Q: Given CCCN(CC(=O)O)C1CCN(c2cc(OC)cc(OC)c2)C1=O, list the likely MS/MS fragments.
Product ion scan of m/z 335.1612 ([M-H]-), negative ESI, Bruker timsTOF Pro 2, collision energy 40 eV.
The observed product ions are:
[productMz: 126.094 | rel: 6; productMz: 137.049 | rel: 10; productMz: 152.071 | rel: 17; productMz: 161.048 | rel: 9; productMz: 162.056 | rel: 21; productMz: 177.082 | rel: 7; productMz: 192.104 | rel: 100; productMz: 220.098 | rel: 39]
Ion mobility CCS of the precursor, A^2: 185.7
